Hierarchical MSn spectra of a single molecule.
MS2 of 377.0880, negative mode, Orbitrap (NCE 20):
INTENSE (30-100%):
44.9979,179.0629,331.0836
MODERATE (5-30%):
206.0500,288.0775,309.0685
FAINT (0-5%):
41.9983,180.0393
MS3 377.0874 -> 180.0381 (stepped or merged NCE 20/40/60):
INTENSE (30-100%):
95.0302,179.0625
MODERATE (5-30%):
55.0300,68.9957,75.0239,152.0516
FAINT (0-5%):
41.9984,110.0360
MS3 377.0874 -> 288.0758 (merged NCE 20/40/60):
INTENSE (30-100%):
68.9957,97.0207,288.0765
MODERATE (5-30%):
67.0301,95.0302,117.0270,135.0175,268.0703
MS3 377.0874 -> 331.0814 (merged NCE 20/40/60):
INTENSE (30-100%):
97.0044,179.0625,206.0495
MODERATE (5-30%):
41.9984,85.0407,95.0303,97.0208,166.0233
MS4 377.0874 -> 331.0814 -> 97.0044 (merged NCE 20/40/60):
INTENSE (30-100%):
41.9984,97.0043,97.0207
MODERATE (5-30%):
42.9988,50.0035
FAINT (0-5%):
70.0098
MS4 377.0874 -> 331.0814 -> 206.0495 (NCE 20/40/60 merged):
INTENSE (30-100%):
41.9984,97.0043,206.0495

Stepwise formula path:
C14H13F4N4O4- -(CH2O2)-> C13H11F4N4O2-
ADDUCT	[M+HCOO]-
FORMULA	C13H12F4N4O2
SMILES	Cn1c(C(F)(F)F)nn(CC(=O)NCc2ccc(F)cc2)c1=O
